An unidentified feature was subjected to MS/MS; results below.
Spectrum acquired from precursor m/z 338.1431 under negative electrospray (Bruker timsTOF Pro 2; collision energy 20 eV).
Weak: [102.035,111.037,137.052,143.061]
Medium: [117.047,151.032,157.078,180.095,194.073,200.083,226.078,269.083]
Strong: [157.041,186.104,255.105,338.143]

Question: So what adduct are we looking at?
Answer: [M-H]-
Question: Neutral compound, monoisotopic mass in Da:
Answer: 339.1495
Question: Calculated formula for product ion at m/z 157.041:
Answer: C9H5N2O-
Question: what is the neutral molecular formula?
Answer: C18H18FN5O
Question: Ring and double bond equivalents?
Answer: 12
Question: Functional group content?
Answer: amide, aniline nitrogen, nitrile, benzene ring, pyridine, piperazine, aryl fluoride
Question: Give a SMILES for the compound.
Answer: N#Cc1ccc(NCC(=O)N2CCN(c3ccc(F)cn3)CC2)cc1
